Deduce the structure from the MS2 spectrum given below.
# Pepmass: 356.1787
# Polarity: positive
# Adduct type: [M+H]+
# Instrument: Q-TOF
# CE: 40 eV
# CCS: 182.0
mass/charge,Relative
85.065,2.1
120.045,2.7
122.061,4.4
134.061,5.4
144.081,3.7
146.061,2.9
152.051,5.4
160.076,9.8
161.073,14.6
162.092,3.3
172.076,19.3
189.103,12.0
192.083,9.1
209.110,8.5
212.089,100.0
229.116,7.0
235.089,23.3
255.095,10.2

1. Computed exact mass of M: 355.1707
2. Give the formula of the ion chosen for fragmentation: C17H24F2N3O3+
3. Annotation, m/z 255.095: C12H13F2N2O2+
4. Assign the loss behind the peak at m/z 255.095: C5H11NO
5. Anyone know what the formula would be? C17H23F2N3O3
6. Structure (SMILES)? O1CCC(NC(=O)NC2CCN(c3ccccc3OC(F)F)C2)CC1
7. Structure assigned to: 3-{1-[2-(difluoromethoxy)phenyl]pyrrolidin-3-yl}-1-(oxan-4-yl)urea
